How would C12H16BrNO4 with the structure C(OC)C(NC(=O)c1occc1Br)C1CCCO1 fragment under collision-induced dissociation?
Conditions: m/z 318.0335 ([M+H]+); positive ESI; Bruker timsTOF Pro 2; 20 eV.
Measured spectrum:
strong (>30%): 286.0079
medium (5-30%): 97.0657 189.9510 318.0341
weak (<5%): 172.9238
